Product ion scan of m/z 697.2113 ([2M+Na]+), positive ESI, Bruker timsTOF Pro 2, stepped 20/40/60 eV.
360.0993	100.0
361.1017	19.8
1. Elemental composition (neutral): C15H19N3O4S
